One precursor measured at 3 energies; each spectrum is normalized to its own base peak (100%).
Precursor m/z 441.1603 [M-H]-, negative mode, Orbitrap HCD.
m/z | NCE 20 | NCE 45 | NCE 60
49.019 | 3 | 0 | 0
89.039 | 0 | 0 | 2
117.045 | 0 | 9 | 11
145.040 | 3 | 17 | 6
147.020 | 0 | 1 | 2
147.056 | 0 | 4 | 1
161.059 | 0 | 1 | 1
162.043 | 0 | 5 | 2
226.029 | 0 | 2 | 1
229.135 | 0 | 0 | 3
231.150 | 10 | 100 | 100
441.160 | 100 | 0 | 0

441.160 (C22H25N4O4S-) rules the low-energy spectrum, and 231.150 (C14H19N2O-) rules the high-energy one.
fragments	231.150 C14H19N2O-; 117.045 C7H5N2-
formula	C22H26N4O4S
smiles	Cc1cccc(CNC(=O)C2CCN(S(=O)(=O)c3ccc(-c4cc(C)[nH]n4)o3)CC2)c1
name	1-{[5-(3-METHYL-1H-PYRAZOL-5-YL)FURAN-2-YL]SULFONYL}-N-[(3-METHYLPHENYL)METHYL]PIPERIDINE-4-CARBOXAMIDE
